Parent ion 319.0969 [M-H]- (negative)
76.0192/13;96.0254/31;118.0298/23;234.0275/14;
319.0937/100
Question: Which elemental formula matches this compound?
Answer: C15H17ClN4O2
Question: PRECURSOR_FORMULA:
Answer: C15H16ClN4O2-
Question: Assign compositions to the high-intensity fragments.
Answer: 118.0298 C7H4NO-, 76.0192 C5H2N-
Question: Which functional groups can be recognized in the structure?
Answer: amide, methoxy, benzene ring, pyrazole, aryl chloride
Question: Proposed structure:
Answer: CCn1ncc(C=NNC(=O)c2cc(Cl)ccc2OC)c1C
Question: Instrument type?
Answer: Orbitrap ID-X, MSn scans merged into one pseudo-MS2
Question: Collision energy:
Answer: stepped or merged NCE 20/40/45/60
